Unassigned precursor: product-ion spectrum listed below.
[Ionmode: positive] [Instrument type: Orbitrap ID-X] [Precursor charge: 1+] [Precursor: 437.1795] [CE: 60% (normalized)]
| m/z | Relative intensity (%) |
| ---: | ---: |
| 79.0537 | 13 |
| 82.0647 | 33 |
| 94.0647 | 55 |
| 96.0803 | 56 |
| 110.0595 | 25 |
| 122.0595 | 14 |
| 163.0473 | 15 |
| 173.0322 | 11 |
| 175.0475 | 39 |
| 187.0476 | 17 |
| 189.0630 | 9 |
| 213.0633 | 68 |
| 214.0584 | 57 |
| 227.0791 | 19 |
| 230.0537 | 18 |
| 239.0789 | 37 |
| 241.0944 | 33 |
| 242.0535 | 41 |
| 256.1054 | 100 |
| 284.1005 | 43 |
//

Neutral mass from [M+H]+: 437.1795 - 1.0073 = 436.1722 Da.
Even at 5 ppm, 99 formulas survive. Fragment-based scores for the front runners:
C21H23F3N4O3 0.0 ppm, 100%
C16H29N4O8P -0.2 ppm, 100%
C19H20N10O3 +0.5 ppm, 100%
Product-ion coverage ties C21H23F3N4O3 with C19H20N10O3; formula assigned as C21H23F3N4O3 (0.0 ppm, RDBE 11).
Annotated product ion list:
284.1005 C13H13F3N3O+, loss of C8H11NO2
256.1054 C12H13F3N3+, loss of C9H11NO3
239.0789 C12H10F3N2+, loss of C9H14N2O3
213.0633 C10H8F3N2+, loss of C11H16N2O3
175.0475 C7H6F3N2+, loss of C14H18N2O3
96.0803 C6H10N+, loss of C15H14F3N3O3
94.0647 C6H8N+, loss of C15H16F3N3O3
Annotated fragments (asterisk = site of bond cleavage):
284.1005 *C(=O)N1CCC2CN(c3ccc(C(F)(F)F)cn3)CC21
256.1054 *N1CCC2CN(c3ccc(C(F)(F)F)cn3)CC21
239.0789 *CCC1CN(c2ccc(C(F)(F)F)cn2)CC1*
213.0633 *C1CN(c2ccc(C(F)(F)F)cn2)CC1*
Taken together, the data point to COc1cccc(NC(=O)N2CCC3CN(c4ccc(C(F)(F)F)cn4)CC32)c1OC (C21H23F3N4O3).
